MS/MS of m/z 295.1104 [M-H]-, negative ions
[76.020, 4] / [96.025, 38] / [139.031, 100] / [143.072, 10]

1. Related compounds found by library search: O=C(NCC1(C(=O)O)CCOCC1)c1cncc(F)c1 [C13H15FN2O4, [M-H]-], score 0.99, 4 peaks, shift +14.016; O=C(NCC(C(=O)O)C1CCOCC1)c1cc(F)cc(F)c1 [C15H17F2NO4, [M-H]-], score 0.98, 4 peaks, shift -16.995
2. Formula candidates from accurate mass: C14H17FN2O4 (+1.5 ppm), C12H19F3N2OS (+2.2 ppm), C12H14F2N6O (-6.9 ppm), C13H20F3O2P (+8.0 ppm); 34 CHNOPSFCl formulas within 10 ppm
3. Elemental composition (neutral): C14H17FN2O4
4. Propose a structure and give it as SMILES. O=C(NCC(C(=O)O)C1CCOCC1)c1cncc(F)c1
5. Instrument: Bruker timsTOF Pro 2
6. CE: 40 eV
7. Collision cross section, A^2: 169.2
